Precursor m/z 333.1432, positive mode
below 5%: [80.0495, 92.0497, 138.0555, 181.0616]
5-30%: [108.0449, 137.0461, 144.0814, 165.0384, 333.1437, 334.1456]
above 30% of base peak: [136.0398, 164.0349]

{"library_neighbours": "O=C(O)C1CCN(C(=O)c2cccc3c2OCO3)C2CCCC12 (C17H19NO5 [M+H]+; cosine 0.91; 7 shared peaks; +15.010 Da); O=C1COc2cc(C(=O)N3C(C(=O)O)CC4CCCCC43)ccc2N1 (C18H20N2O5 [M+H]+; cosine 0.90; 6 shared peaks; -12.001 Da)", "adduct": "[M+H]+", "candidate_formulas": "C20H25ClS (-1.9 ppm), C15H19F3N2O3 (+3.5 ppm), C8H25ClN8S2 (+8.2 ppm); 62 CHNOPSFCl formulas within 10 ppm", "formula": "C15H19F3N2O3", "smiles": "Cc1ncc(C(=O)O)cc1C(=O)NC(CC(C)(C)C)C(F)(F)F", "instrument": "Bruker timsTOF Pro 2", "collision_energy": "40 eV", "ccs": "178.7"}
